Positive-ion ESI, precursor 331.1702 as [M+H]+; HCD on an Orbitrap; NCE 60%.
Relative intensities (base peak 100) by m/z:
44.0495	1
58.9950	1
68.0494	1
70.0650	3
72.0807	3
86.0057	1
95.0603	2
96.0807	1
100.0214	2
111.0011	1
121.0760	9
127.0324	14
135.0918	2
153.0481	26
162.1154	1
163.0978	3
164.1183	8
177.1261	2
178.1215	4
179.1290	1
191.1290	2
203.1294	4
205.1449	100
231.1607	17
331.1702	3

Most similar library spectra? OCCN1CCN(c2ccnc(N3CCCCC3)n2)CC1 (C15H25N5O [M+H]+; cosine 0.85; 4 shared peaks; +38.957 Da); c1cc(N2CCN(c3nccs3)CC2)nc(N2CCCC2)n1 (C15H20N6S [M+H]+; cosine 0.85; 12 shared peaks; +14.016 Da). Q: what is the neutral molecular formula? C16H22N6S. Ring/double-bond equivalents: 9. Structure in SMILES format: C1CN(c2cc(N3CCCC3)nc(C)n2)CCN1c1nccs1.
